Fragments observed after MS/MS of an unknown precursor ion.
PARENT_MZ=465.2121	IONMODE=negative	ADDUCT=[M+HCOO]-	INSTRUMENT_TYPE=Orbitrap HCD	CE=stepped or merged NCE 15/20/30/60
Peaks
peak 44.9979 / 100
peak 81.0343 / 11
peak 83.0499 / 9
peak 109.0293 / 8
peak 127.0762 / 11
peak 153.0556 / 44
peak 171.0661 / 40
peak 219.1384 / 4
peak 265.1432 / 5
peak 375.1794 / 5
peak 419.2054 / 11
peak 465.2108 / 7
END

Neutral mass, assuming [M+HCOO]-: 465.2121 - 44.9982 = 420.2139 Da.
Within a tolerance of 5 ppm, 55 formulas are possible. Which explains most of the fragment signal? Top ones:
C18H33ClN4O5 -0.1 ppm, 100%
C23H32O7 -2.2 ppm, 100%
C20H32N6S2 +2.2 ppm, 100%
C27H32O2S +3.8 ppm, 100%
Fragment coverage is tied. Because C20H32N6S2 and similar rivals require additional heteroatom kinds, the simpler C23H32O7 is chosen (-2.2 ppm; RDBE 8).
Consistent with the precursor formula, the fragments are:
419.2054 C23H31O7-, loss of formic acid from the adduct (CH2O2)
171.0661 C8H11O4-, loss of C16H22O5
153.0556 C8H9O3-, loss of C16H24O6
127.0762 C7H11O2-, loss of C17H22O7
83.0499 C5H7O-, loss of C19H26O8
81.0343 C5H5O-, loss of C19H28O8
44.9979 CHO2-, loss of C23H32O7
Structural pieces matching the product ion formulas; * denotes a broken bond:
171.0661 *OC(=O)C=CC=CC(O)C(C)O
153.0556 *C(=O)C=CC=CC(O)C(C)O
127.0762 *C=CC=CC(O)C(C)O
Natural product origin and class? Terpenoids > Sesquiterpenoids > Drimane sesquiterpenoids
Which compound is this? threo-6'-Hydroxyustusolate C, C23H32O7, SMILES CC(O)C(O)C=CC=CC(=O)OC1C=C2COC(=O)C2(O)C2(C)CCCC(C)(C)C12.
